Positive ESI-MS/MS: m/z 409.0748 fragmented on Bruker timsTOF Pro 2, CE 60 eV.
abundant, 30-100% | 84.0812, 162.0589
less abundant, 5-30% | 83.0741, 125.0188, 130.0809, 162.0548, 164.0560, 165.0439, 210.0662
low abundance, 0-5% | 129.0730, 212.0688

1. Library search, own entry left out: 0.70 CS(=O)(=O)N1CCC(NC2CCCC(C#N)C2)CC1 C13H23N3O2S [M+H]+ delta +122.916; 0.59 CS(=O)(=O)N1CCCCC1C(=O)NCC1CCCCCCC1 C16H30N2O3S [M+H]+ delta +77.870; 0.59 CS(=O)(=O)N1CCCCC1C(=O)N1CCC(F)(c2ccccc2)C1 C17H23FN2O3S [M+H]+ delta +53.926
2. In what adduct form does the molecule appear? [M+K]+
3. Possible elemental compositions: C23H15FN2O2 (-0.3 ppm), C17H23ClN2O3S (-0.4 ppm), C12H23N2O9P (-6.7 ppm), C8H19F4N6O4P (-6.8 ppm); 122 CHNOPSFCl formulas within 10 ppm
4. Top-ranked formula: C17H23ClN2O3S
5. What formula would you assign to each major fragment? 162.0589 C6H12NO2S+, 84.0812 C5H10N+, 83.0741 C5H9N+
6. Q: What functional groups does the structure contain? amide; sulfonamide; benzene ring; piperidine; pyrrolidine; aryl chloride
7. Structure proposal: N1(S(C)(=O)=O)CCCCC1C(=O)N1CCC(c2ccc(Cl)cc2)C1
8. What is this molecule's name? 2-[3-(4-chlorophenyl)pyrrolidine-1-carbonyl]-1-methanesulfonylpiperidine
